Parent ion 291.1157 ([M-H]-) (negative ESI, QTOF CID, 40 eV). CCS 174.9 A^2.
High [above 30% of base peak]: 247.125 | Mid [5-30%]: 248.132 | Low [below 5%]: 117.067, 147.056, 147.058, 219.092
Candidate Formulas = C17H21ClO2 (-0.1 ppm), C10H20F4N2OS (-0.9 ppm), C15H17FN2O3 (+2.2 ppm); 30 CHNOPSFCl formulas within 10 ppm
Formula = C15H17FN2O3
Smiles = Cc1ncc(C(=O)O)cc1C(=O)N1CC2CCC2(CF)C1
